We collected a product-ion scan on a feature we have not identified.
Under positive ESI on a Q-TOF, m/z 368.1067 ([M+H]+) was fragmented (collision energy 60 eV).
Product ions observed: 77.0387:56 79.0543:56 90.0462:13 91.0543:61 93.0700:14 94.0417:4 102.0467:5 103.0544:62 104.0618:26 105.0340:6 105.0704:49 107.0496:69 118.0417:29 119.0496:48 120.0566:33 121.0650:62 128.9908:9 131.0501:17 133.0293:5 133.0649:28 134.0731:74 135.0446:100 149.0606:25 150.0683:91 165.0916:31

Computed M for [M+H]+: 368.1067 - 1.0073 = 367.0994
Searched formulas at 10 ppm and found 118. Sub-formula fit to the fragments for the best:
C14H20F2NO6P -0.6 ppm, 100%
C13H16F3N3O6 +0.8 ppm, 100%
C19H15ClFN5 -1.6 ppm, 100%
C18H19ClFNO4 +2.1 ppm, 100%
C14H12F3N7O2 -2.8 ppm, 100%
C18H19ClFNO4 and C13H16F3N3O6 explain the fragments about equally well. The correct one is C18H19ClFNO4 (+2.1 ppm, RDBE 9).
With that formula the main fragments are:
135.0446 C8H7O2+, loss of C10H13ClFNO2
121.0650 C8H9O+, loss of C10H11ClFNO3; methoxybenzyl
119.0496 C8H7O+, loss of C10H13ClFNO3
107.0496 C7H7O+, loss of C11H13ClFNO3; hydroxybenzyl
105.0704 C8H9+, loss of C10H11ClFNO4
103.0544 C8H7+, loss of C10H13ClFNO4
91.0543 C7H7+, loss of C11H13ClFNO4; benzyl/tropylium
79.0543 C6H7+, loss of C12H13ClFNO4
77.0387 C6H5+, loss of C12H15ClFNO4; phenyl
Substructure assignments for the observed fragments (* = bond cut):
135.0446 *c1ccc(OC)c(OC)c1
ID: COc1ccc(CCNC(=O)COc2ccc(F)c(Cl)c2)cc1OC  FORMULA: C18H19ClFNO4
